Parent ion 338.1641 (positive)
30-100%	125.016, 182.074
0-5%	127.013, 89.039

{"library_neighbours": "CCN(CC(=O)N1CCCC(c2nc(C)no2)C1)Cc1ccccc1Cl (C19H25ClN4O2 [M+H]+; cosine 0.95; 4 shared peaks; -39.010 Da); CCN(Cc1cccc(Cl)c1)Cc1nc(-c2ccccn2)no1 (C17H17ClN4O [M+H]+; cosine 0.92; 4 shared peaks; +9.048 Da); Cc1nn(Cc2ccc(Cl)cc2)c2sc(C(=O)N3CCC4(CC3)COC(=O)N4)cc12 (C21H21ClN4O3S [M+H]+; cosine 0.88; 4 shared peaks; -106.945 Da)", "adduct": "[M+H]+", "formula": "C17H24ClN3O2", "fragments": "182.074 C10H13ClN+, 125.016 C7H6Cl+", "smiles": "CC(C(=O)N1CCCC(C(N)=O)C1)N(C)Cc1cccc(Cl)c1", "instrument": "Bruker timsTOF Pro 2", "collision_energy": "40 eV", "ccs": "177.0"}
